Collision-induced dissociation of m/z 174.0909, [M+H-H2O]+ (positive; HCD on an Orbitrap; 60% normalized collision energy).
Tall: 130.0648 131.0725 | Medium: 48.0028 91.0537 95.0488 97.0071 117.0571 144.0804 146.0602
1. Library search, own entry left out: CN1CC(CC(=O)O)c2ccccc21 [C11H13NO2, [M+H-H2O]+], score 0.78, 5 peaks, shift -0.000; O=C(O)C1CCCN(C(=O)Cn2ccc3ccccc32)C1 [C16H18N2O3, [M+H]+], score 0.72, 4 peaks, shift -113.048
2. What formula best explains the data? C11H13NO2
3. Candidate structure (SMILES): CN1CC(C(=O)O)Cc2ccccc21
